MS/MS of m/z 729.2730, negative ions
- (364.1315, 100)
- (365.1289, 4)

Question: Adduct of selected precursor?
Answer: [2M-H]-
Question: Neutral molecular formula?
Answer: C19H24ClNO4
Question: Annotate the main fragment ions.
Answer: 364.1315 C19H23ClNO4-
Question: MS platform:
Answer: Bruker timsTOF Pro 2
Question: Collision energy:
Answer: 20 eV
Question: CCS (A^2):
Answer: 259.2
